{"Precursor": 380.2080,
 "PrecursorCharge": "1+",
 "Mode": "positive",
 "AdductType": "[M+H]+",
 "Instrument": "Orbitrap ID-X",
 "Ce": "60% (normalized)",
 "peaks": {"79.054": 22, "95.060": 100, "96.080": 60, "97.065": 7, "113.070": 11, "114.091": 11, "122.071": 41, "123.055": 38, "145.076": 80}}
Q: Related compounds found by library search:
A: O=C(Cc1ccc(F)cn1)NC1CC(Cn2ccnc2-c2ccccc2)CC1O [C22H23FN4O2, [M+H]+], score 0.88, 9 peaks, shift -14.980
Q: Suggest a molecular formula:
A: C21H25N5O2
Q: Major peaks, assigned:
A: 145.076 C9H9N2+; 123.055 C6H7N2O+; 122.071 C6H8N3+; 96.080 C6H10N+; 95.060 C5H7N2+
Q: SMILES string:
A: c1ccccc1-c1nccn1CC1CC(O)C(NC(=O)Cc2cc(C)[nH]n2)C1
